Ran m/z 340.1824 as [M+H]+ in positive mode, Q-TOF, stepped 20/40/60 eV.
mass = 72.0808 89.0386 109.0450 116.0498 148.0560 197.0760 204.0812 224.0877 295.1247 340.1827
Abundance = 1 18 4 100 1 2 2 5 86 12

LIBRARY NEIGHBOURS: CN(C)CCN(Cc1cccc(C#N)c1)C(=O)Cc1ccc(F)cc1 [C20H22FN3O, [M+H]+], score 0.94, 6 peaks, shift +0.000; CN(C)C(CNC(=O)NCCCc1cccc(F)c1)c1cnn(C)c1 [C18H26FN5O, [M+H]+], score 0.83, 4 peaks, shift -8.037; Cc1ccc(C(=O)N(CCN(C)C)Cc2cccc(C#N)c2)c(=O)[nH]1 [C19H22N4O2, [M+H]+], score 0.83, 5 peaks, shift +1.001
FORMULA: C20H22FN3O
FRAGMENTS: 295.1247 C18H16FN2O+; 116.0498 C8H6N+; 89.0386 C7H5+
NEUTRAL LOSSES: C2H7N (dimethylamine or ethylamine) to 295.1247
SMILES: CN(C)CCN(Cc1cccc(C#N)c1)C(=O)Cc1cccc(F)c1
